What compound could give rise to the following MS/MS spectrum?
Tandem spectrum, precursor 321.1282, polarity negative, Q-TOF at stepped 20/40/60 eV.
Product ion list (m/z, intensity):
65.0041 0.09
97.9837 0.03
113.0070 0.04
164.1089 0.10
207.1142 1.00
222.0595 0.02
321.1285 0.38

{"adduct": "[M-H]-", "formula": "C16H22N2O3S", "groups": "amide; thioether; furan", "smiles": "c1(C(=O)NC2(C(=O)NCC=C)CCCCC2)ccc(SC)o1"}
